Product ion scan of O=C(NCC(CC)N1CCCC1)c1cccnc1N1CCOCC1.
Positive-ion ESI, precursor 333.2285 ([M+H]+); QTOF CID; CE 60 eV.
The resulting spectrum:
+++ above 30% of base peak: m/z 92.0498 [C6H6N+] / 133.0765 [C8H9N2+] / 145.0764 [C9H9N2+] / 161.0715 [C9H9N2O+]
++ 5-30%: m/z 78.0337 [C5H4N+] / 117.0545 / 118.0585 / 146.0754
CCS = 180.9
